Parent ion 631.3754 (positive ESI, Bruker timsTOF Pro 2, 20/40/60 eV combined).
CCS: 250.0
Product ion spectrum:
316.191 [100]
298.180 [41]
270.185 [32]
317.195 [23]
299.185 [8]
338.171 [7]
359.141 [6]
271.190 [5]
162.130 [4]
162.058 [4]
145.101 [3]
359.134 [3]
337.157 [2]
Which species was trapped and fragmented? [2M+H]+. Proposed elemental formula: C19H25NO3. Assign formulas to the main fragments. 316.191 C19H26NO3+, 162.130 C11H16N+, 162.058 C9H8NO2+, 145.101 C11H13+. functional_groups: carboxylic acid; amide; benzene ring; pyrrolidine. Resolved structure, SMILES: O=C(O)C1CCC(C(=O)N2CCC(Cc3ccccc3)C2)CC1.
